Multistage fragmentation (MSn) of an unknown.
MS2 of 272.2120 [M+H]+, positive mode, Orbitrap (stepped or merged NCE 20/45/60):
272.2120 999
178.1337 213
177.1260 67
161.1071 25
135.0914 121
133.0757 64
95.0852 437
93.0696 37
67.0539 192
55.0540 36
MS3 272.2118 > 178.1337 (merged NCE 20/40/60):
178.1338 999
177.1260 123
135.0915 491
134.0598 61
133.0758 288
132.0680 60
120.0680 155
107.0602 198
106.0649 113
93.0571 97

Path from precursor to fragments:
C17H26N3+ -(C7H10)-> C10H16N3+
- Best-fit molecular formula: C17H25N3
- Deduced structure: c1(N2CCN(C3CC4CCC3C4)CC2)ccc(N)cc1
